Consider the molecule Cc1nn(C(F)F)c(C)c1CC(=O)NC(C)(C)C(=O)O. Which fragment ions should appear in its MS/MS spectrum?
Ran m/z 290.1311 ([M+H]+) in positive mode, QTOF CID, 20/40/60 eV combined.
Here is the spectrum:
strong (>30%): 290.1317 [C12H18F2N3O3+] 159.0736 [C7H9F2N2+] 109.0766
medium (5-30%): 244.1266 [C11H16F2N3O+] 205.0817 204.0950 [C8H12F2N3O+] 187.0689 [C8H9F2N2O+] 104.0712 [C4H10NO2+]
weak (<5%): 270.1256 [C12H17FN3O3+] 184.0891 139.0669 [C7H8FN2+] 137.0711 [C7H9N2O+] 119.0570
CCS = 166.1
